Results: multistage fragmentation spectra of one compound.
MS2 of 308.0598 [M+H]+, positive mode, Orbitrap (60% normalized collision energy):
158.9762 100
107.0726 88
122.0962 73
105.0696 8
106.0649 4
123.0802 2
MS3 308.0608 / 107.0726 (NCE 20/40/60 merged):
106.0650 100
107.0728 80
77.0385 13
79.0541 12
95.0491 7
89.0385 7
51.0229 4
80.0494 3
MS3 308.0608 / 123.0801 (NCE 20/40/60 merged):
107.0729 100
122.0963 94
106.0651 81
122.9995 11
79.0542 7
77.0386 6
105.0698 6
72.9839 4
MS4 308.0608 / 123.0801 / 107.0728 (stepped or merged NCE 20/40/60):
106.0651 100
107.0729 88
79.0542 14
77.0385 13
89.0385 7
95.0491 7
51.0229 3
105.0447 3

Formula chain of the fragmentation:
C16H16Cl2NO+, minus C9H7Cl2O gives C7H9N+
1. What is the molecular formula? C16H15Cl2NO
2. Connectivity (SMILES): Cc1ccc(C)c(NC(=O)Cc2c(Cl)cccc2Cl)c1
